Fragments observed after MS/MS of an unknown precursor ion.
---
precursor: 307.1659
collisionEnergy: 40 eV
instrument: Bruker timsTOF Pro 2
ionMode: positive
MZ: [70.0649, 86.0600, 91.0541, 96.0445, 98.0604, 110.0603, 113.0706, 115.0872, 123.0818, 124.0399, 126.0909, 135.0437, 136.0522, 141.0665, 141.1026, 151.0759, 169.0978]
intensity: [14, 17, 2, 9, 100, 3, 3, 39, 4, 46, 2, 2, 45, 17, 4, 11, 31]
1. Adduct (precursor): [M+H]+
2. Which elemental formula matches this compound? C16H22N2O4
3. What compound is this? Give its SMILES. COc1cc(C)ccc1OCCC(=O)N1CCC(C(N)=O)C1
4. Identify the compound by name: 1-[3-(2-methoxy-4-methylphenoxy)propanoyl]pyrrolidine-3-carboxamide
